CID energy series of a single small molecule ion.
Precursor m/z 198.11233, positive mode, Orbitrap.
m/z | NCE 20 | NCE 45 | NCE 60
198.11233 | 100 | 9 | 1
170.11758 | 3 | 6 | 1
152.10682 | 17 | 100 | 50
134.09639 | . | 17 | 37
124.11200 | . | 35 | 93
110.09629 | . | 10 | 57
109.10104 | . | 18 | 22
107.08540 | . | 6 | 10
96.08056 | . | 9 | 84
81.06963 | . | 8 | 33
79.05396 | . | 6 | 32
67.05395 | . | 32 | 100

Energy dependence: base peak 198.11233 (C10H16NO3+) at low CE -> 67.05395 (C5H7+) at high CE.
adduct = [M+H]+
fragments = 152.10682 C9H14NO+, 134.09639 C9H12N+, 124.11200 C8H14N+, 110.09629 C7H12N+, 109.10104 C8H13+, 107.08540 C8H11+, 96.08056 C6H10N+, 81.06963 C6H9+
formula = C10H15NO3
smiles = O=C1CCCCC2(C(=O)O)CCCN12
